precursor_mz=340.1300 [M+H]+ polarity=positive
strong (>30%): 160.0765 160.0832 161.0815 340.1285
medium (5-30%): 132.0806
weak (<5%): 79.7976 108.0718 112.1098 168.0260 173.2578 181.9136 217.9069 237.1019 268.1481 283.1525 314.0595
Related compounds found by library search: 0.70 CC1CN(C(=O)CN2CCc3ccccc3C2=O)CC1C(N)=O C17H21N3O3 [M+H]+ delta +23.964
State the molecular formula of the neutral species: C18H17N3O4
Fragment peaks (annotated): 237.1019 C15H13N2O+; 160.0765 C10H10NO+; 132.0806 C9H10N+
SMILES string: c1(C)cc([N+](=O)[O-])ccc1C(=O)NC(C)c1ccc2c(c1)CC(=O)N2
What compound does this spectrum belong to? 2-methyl-4-nitro-N-[1-(2-oxo-2,3-dihydro-1H-indol-5-yl)ethyl]benzamide
Which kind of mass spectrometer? Bruker timsTOF Pro 2
CE: 20/40/60 eV combined
Collision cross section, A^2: 271.2
